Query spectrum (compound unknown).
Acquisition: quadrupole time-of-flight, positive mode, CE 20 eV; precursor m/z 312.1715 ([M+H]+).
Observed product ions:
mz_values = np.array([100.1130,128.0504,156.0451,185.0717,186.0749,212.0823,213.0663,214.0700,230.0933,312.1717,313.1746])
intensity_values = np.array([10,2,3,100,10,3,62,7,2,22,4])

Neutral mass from [M+H]+: 312.1715 - 1.0073 = 311.1642 Da.
Of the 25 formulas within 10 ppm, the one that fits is C18H21N3O2 (+2.7 ppm, RDBE 10).
Fragments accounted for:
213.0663 C12H9N2O2+, loss of C6H13N
212.0823 C12H10N3O+, loss of C6H12O
185.0717 C11H9N2O+, loss of C7H13NO
100.1130 C6H14N+, loss of C12H8N2O2
Substructure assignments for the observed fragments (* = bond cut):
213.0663 *C(=O)CNC(=O)c1ccc2ccccc2n1
185.0717 *CNC(=O)c1ccc2ccccc2n1
100.1130 *NC1CCCCC1
Everything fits N-cyclohexyl-2-[(quinolin-2-yl)formamido]acetamide, C18H21N3O2, SMILES O=C(CNC(=O)c1ccc2ccccc2n1)NC1CCCCC1.
